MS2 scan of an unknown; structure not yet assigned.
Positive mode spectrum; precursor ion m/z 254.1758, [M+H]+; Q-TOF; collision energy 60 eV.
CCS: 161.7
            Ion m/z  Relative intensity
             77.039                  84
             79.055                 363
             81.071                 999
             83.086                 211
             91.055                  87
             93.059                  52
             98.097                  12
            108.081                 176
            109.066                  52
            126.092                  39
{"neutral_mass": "253.1678", "precursor_ion": "C14H24NO3+", "formula": "C14H23NO3", "rdbe": "4", "groups": "carboxylic acid; amide", "smiles": "O=C(O)C1CCCC(C(=O)NC2CCCCC2)C1"}
